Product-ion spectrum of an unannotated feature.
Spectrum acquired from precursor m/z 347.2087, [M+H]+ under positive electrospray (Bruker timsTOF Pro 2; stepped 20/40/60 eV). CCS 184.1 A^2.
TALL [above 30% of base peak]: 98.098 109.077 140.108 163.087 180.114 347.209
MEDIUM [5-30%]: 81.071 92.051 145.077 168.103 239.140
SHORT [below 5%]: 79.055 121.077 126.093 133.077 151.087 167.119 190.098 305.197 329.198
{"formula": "C18H26N4O3", "smiles": "CC(=O)NC(C(=O)NCCC(=O)Nc1cccc(C)n1)C1CCCC1", "name": "3-(2-cyclopentyl-2-acetamidoacetamido)-N-(6-methylpyridin-2-yl)propanamide"}
